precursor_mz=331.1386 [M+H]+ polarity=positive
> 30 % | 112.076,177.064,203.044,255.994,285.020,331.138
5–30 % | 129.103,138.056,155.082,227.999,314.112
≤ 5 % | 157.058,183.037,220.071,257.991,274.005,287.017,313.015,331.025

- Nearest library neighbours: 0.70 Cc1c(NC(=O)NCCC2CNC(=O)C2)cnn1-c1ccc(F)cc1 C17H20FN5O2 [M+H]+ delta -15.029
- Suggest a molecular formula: C14H17F3N4O2
- Main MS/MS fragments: 203.044 C8H6F3N2O+; 177.064 C7H8F3N2+; 112.076 C6H10NO+
- Name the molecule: 2-[3-({[5-methyl-6-(trifluoromethyl)pyridin-3-yl]carbamoyl}amino)cyclobutyl]acetamide
- Top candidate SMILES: Cc1cc(NC(=O)NC2CC(CC(N)=O)C2)cnc1C(F)(F)F
- MS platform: Bruker timsTOF Pro 2
- Which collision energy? 20 eV
- Collision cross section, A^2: 173.0
